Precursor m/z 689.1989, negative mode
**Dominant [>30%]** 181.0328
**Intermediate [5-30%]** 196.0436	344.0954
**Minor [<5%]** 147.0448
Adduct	[2M-H]-
Formula	C18H19NO4S
Smiles	O=C(O)C(Cc1ccccc1)NS(=O)(=O)c1ccc2c(c1)CCC2
Instrument	Bruker timsTOF Pro 2
Collision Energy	60 eV
Ccs	244.8
